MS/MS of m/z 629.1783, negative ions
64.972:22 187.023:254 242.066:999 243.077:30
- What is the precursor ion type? [2M-H]-
- what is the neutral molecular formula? C14H18FNO4S
- Hydrogen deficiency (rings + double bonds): 6
- Molecule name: 3-(N-cyclopropyl-4-fluoro-2,6-dimethylbenzenesulfonamido)propanoic acid
- Deduced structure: Cc1cc(F)cc(C)c1S(=O)(=O)N(CCC(=O)O)C1CC1
- Instrument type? Bruker timsTOF Pro 2
- Which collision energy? 60 eV
- CCS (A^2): 231.1
